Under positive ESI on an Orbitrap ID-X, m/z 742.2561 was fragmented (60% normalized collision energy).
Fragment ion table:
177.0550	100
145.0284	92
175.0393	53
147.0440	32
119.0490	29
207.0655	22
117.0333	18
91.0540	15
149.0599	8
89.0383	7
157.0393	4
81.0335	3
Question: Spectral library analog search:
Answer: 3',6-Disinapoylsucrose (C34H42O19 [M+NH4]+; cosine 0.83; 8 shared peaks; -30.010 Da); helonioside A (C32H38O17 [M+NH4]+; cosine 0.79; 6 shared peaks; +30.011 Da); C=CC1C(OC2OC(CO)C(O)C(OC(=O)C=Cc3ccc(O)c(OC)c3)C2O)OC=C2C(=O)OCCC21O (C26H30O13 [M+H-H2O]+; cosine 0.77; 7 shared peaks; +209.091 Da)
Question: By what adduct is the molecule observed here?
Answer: [M+NH4]+
Question: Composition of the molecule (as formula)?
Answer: C33H40O18
Question: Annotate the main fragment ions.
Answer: 177.0550 C10H9O3+; 175.0393 C10H7O3+; 147.0440 C9H7O2+; 145.0284 C9H5O2+; 119.0490 C8H7O+
Question: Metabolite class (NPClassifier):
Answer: Shikimates and Phenylpropanoids / Phenylpropanoids (C6-C3)
Question: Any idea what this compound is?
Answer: 1-Sinapoyl-2-feruloylgentiobiose
Question: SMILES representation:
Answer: OC1C(CO)OC(OCC2OC(OC(=O)C=Cc3cc(OC)c(O)c(OC)c3)C(OC(=O)C=Cc3ccc(O)c(OC)c3)C(O)C2O)C(O)C1O
Question: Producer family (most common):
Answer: Brassicaceae
